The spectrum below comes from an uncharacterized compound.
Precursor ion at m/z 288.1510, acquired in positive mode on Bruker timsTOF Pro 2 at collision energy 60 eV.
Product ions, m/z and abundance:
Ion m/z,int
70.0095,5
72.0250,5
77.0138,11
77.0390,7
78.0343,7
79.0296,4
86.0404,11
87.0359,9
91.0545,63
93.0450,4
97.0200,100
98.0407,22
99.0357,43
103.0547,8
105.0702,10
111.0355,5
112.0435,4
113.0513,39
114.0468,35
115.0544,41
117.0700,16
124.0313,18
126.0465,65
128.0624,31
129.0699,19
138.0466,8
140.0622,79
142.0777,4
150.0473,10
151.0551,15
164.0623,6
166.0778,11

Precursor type [M+H]+; M(neutral) = 288.1510 - 1.0073 = 287.1437 Da.
Exam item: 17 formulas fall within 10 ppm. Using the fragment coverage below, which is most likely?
C16H18FN3O +1.2 ppm, 99%
C13H19F2N3O2 -2.8 ppm, 88%
C14H23FNO2P -4.6 ppm, 85%
C9H15F2N9 +6.5 ppm, 96%
The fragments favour C16H18FN3O (+1.2 ppm; RDBE 9).
Explaining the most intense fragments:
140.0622 C6H7FN3+, loss of C10H12O
129.0699 C10H9+, loss of C6H10FN3O
128.0624 C5H7FN3+, loss of C11H12O
126.0465 C5H5FN3+, loss of C11H14O
115.0544 C9H7+, loss of C7H12FN3O
114.0468 C4H5FN3+, loss of C12H14O
99.0357 C4H4FN2+, loss of C12H15NO
97.0200 C4H2FN2+, loss of C12H17NO
91.0545 C7H7+, loss of C9H12FN3O; benzyl/tropylium
Bond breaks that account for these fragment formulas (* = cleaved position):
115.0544 *CCC(*)c1ccccc1
114.0468 *N(*)c1ncc(F)cn1
99.0357 *c1ncc(F)cn1
97.0200 *c1ncc(F)cn1
Top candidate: [(3R,4R)-1-(5-fluoropyrimidin-2-yl)-4-phenylpiperidin-3-yl]methanol, C16H18FN3O, SMILES c1cccc(C2CCN(c3ncc(F)cn3)CC2CO)c1
